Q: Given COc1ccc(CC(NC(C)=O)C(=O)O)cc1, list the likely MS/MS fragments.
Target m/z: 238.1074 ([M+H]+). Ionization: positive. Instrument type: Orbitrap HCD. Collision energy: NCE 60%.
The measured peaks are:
91.054 40
109.065 64
118.065 100
121.065 79
133.065 34
135.068 31
137.060 43
150.091 49
